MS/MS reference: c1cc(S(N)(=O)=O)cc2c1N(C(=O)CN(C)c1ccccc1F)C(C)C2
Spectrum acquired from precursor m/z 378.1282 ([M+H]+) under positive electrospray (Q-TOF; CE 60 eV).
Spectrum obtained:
big peaks (30-100%): 138.072
mid-size peaks (5-30%): 123.049,122.041,91.056,117.058,118.066
small peaks (0-5%): 109.046,110.044,136.057,77.040,95.030
CCS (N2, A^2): 195.4
